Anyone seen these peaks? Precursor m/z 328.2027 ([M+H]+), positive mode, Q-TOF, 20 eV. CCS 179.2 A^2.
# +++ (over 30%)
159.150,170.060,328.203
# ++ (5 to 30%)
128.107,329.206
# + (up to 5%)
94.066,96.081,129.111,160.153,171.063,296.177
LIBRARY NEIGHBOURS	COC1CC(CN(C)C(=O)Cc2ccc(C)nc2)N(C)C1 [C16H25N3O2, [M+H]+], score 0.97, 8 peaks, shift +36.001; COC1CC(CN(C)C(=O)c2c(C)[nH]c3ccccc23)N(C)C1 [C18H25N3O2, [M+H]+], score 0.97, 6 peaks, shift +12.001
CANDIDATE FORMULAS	C19H25N3O2 (+2.3 ppm), C9H23F2N9O2 (+3.5 ppm), C14H31FNO4P (-6.3 ppm), C15H31ClFNO3 (-6.8 ppm), C12H30N3O5P (+9.5 ppm); 27 CHNOPSFCl formulas within 10 ppm
FORMULA	C19H25N3O2
FRAGMENTS	170.060 C11H8NO+, 159.150 C8H19N2O+, 128.107 C7H14NO+, 94.066 C6H8N+
SMILES	COC1CC(CN(C)C(=O)Cc2cnc3ccccc3c2)N(C)C1
NAME	N-{[(2S,4S)-4-methoxy-1-methylpyrrolidin-2-yl]methyl}-N-methyl-2-(quinolin-3-yl)acetamide
